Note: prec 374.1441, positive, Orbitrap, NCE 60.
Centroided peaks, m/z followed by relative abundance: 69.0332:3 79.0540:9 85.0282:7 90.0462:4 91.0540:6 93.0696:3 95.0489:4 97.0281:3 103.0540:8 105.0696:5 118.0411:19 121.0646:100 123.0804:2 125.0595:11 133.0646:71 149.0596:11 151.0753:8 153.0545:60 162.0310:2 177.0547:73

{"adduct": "[M+NH4]+", "neutral_mass": "356.1107", "formula": "C16H20O9", "rdbe": "7", "groups": "carboxylic acid; alcohol; methoxy; glycoside; benzene ring", "smiles": "COc1ccc(C=CC(=O)O)c(OC2OC(CO)C(O)C(O)C2O)c1", "name": "2-beta-D-Glucopyranosyloxy-4-methoxy-cis-cinnamic acid"}
